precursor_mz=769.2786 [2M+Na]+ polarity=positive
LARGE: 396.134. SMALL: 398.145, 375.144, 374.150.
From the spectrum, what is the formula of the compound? C19H20FN3O4
Instrument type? Bruker timsTOF Pro 2
CE: 40 eV
CCS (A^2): 255.0
